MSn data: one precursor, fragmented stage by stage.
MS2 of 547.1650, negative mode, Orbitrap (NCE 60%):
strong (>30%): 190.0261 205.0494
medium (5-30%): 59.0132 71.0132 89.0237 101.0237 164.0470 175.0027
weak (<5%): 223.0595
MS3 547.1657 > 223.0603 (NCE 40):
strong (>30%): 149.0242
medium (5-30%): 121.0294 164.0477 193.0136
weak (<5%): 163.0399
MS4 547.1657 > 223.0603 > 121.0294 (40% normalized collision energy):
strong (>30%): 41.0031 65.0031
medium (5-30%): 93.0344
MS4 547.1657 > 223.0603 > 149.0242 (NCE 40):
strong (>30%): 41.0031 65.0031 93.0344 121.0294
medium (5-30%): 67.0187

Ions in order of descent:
C23H31O15- -(C12H20O10)-> C11H11O5- -(C4H6O3)-> C7H5O2-
1. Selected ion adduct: [M-H]-
2. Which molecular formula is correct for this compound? C23H32O15
3. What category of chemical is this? Cinnamic acids and derivatives / Hydroxycinnamic acids and derivatives
4. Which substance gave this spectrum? Sibiricose A6
5. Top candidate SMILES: COc1cc(C=CC(=O)OC2C(O)C(CO)OC2(CO)OC2OC(CO)C(O)C(O)C2O)cc(OC)c1O
6. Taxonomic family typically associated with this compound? Polygalaceae
